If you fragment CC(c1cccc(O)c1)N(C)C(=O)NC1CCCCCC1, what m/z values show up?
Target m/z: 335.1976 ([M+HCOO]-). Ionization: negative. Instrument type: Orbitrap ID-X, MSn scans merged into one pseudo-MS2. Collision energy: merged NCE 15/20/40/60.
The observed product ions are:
44.9978 156 | 91.0553 24 | 93.0345 70 | 119.0502 324 | 120.0456 55 | 120.0580 228 | 121.0658 31 | 134.0610 24 | 150.0922 1000 | 289.1919 751
